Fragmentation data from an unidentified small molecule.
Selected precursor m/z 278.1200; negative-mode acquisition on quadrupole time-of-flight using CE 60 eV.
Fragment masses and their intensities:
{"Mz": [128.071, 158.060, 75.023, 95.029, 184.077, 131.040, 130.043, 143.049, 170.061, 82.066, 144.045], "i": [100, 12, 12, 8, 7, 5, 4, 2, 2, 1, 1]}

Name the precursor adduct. [M-H]-
Neutral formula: C15H18FNO3
Molecular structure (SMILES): CC(C(=O)N1CCCCC1C(=O)O)c1ccccc1F
Structure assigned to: 1-[2-(2-fluorophenyl)propanoyl]piperidine-2-carboxylic acid
